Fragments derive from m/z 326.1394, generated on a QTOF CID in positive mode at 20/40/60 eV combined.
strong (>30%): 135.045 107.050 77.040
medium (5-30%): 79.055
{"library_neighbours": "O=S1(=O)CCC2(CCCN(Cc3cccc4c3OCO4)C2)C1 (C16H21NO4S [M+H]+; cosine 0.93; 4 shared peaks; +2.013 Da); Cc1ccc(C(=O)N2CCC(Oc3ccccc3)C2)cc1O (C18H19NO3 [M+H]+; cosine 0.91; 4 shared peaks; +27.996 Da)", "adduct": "[M+H]+", "neutral_mass": "325.1314", "candidate_formulas": "C19H19NO4 (+2.2 ppm), C11H23N3O6S (+4.2 ppm), C11H24ClN5O2S (-5.5 ppm), C10H18F3N7S (+7.6 ppm); 44 CHNOPSFCl formulas within 10 ppm", "formula": "C19H19NO4", "smiles": "c1cc(C(=O)N2CCC(C(=O)OC)c3ccccc32)c(C2CC2)o1"}
